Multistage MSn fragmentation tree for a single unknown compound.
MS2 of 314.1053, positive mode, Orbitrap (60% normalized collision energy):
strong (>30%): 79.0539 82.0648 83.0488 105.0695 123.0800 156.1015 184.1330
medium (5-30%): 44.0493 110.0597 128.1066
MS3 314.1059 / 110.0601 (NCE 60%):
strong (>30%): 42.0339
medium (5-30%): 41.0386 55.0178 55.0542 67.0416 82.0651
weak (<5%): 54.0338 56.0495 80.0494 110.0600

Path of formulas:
C14H20NO5S+, minus C8H12O4S gives C6H8NO+
Adduct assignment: [M+H]+. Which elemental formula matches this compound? C14H19NO5S. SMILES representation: Cc1ccc(S(=O)(=O)N2CCOC(CC(=O)O)C2)cc1C.
